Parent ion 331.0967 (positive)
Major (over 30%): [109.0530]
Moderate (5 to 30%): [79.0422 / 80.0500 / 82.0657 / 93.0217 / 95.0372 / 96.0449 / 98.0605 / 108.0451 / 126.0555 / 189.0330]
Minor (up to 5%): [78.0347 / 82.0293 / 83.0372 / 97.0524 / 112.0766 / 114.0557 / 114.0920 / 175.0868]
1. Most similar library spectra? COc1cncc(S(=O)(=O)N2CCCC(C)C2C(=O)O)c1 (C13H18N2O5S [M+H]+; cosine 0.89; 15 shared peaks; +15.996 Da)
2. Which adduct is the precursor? [M+H]+
3. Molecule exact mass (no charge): 330.0886
4. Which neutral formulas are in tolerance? C13H18N2O6S (+2.6 ppm), C11H20FO8P (+4.4 ppm), C9H9F3N10O (-5.7 ppm), C10H20Cl2N4O4 (+9.9 ppm); 83 CHNOPSFCl formulas within 10 ppm
5. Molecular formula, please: C13H18N2O6S
6. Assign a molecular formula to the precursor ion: C13H19N2O6S+
7. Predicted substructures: carboxylic acid; methoxy; sulfonamide; pyridine; pyrrolidine
8. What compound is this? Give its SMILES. COCC1(C(=O)O)CCCN1S(=O)(=O)c1cncc(OC)c1
9. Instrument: Bruker timsTOF Pro 2
10. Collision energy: 60 eV
11. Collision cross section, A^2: 170.4
